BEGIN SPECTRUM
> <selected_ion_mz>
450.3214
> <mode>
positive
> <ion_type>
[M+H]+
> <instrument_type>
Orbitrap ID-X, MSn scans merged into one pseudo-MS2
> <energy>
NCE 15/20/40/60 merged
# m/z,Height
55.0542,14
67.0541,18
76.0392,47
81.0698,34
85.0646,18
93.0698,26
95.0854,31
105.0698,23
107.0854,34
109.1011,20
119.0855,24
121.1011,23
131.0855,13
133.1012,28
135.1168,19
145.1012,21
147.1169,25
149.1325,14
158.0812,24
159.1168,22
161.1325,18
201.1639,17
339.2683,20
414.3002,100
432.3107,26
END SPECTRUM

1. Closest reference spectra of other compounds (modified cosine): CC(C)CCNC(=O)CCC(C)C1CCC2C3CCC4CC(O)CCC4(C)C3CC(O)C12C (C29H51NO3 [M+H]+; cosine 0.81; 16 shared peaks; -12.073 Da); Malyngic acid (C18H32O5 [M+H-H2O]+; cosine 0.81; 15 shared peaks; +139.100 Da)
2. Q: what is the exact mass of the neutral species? 449.3141
3. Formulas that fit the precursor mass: C26H43NO5 (0.0 ppm), C24H45F2NO2S (+0.5 ppm), C19H40FN7O4 (+3.4 ppm), C24H48FNOS2 (-4.5 ppm); 14 CHNOPSFCl formulas within 5 ppm
4. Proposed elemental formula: C26H43NO5
5. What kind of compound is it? Bile acids, alcohols and derivatives
6. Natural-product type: Terpenoids > Steroids > Cholane steroids
7. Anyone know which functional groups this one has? carboxylic acid; amide; alcohol; steroid-type tetracycle
8. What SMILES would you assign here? CC(CCC(=O)NCC(=O)O)C1CCC2C3C(O)CC4CC(O)CCC4(C)C3CCC12C
9. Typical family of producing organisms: Hominidae
